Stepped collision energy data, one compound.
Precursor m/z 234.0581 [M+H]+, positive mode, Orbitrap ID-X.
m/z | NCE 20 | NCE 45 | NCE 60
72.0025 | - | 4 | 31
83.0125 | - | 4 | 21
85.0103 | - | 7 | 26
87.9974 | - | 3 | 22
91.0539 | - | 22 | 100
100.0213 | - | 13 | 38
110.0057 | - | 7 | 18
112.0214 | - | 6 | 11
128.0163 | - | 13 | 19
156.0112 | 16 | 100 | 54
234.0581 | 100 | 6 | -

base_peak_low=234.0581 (C12H12NO2S+); base_peak_high=91.0539 (C7H7+)
Formula: C12H11NO2S
Smiles: Cc1nc(Cc2ccccc2)sc1C(=O)O
